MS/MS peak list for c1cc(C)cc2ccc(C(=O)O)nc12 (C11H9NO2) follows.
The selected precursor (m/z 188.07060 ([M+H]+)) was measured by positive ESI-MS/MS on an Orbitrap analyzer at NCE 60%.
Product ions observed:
160.07568(262) = C10H10NO+
142.06503(999) = C10H8N+
141.05725(43) = C10H7N+
140.04942(213) = C10H6N+
134.05995(20)
116.04927(315)
115.05405(893)
91.05396(30)
89.03835(35)
